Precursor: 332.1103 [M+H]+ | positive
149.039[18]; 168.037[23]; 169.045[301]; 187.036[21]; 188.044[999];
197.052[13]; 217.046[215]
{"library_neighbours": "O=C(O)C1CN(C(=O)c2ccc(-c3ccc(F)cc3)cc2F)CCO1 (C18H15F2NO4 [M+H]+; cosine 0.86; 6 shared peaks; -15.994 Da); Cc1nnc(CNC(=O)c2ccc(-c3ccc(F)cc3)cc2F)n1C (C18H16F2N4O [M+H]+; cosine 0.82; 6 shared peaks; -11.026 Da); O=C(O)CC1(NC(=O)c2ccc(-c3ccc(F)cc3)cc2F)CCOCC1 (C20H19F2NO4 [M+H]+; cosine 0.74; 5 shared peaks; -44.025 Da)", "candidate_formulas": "C13H21N3O3S2 (+1.8 ppm), C18H15F2NO3 (+3.1 ppm), C10H23Cl2N5OS (+9.0 ppm), C16H15ClFN5 (+9.1 ppm), C9H23ClN5O2PS (+9.6 ppm); 64 CHNOPSFCl formulas within 10 ppm", "formula": "C18H15F2NO3", "precursor_ion": "C18H16F2NO3+", "smiles": "O=C(O)C1CCN(C(=O)c2ccc(-c3ccc(F)cc3)cc2F)C1", "instrument": "Bruker timsTOF Pro 2", "collision_energy": "60 eV", "ccs": "178.4"}
